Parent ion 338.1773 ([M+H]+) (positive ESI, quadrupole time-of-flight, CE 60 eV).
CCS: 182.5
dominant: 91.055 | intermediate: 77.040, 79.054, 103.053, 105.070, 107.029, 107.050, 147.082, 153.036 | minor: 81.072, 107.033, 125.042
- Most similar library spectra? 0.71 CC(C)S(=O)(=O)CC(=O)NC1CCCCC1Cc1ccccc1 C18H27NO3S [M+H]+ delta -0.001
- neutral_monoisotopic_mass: 337.1689
- Identify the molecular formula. C18H24FNO4
- Which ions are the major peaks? 107.029 C7H4F+; 103.053 C8H7+; 91.055 C7H7+
- If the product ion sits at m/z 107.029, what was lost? C11H21NO4
- SMILES: O(CC)C1CC(NC(=O)c2ccc(CO)c(F)c2)C12CCOCC2
